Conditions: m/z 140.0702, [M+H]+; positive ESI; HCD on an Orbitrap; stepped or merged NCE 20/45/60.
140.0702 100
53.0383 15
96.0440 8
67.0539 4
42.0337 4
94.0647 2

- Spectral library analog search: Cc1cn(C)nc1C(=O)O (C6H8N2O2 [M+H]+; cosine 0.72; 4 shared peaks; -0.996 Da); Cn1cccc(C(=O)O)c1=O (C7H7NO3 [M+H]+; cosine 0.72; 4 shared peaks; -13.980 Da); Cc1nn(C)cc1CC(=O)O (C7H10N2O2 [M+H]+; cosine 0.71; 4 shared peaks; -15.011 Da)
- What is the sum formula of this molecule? C7H9NO2
- Identify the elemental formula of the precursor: C7H10NO2+
- Which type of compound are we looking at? Pyridines and derivatives / Methylpyridines
- Substructure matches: pyridine
- Any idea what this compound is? deferiprone
- What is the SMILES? Cc1c(O)c(=O)ccn1C
